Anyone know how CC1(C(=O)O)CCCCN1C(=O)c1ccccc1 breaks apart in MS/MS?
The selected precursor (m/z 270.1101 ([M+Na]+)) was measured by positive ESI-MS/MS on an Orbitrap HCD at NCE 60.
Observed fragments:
strong (>30%): 98.096 [C6H12N+]
medium (5-30%): 126.091 [C7H12NO+] 70.065 [C4H8N+]
weak (<5%): 74.096 154.122 72.044 [C3H6NO+]
